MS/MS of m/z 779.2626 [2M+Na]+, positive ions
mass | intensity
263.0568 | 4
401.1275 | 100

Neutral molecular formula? C17H22N4O4S
Any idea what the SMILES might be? COc1cccc(CS(=O)(=O)NC2CCCN(c3ccnn3C)C2=O)c1
Instrument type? Bruker timsTOF Pro 2
CE: 20/40/60 eV combined
Collision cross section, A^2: 259.4
